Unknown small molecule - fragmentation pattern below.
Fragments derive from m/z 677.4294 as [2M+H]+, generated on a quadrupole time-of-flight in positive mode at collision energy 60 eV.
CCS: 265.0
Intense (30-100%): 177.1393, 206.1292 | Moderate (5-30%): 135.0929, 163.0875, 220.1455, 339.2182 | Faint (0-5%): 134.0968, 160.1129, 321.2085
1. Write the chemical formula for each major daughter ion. 339.2182 C20H27N4O+, 220.1455 C12H18N3O+, 206.1292 C11H16N3O+, 177.1393 C11H17N2+, 163.0875 C9H11N2O+, 135.0929 C8H11N2+
2. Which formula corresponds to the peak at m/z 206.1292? C11H16N3O+
3. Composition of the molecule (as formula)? C20H26N4O
4. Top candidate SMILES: CN1CCN(C(=O)Cc2n[nH]c3c2CCCC3)C(c2ccccc2)C1
